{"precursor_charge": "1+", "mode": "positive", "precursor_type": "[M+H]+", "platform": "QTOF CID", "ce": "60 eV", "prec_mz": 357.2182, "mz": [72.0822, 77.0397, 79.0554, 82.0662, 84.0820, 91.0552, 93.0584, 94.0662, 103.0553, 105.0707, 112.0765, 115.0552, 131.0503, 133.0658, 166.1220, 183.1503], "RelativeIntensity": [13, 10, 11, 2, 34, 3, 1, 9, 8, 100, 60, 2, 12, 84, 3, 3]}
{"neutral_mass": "356.2100", "formula": "C21H28N2O3", "name": "2-(3,4-dihydro-2H-1-benzopyran-4-yl)-1-[4-(pyrrolidine-1-carbonyl)piperidin-1-yl]ethan-1-one", "smiles": "O=C(CC1CCOc2ccccc21)N1CCC(C(=O)N2CCCC2)CC1"}
